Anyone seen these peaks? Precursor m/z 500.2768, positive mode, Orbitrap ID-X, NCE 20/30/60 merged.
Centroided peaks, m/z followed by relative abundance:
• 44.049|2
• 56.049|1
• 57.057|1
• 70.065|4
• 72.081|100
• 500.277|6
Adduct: [M+H]+
Formula: C28H33N7O2
Smiles: C=CC(=O)Nc1cc(Nc2nccc(-c3cn(C)c4ccccc34)n2)c(OC)cc1N(C)CCN(C)C
Name: osimertinib
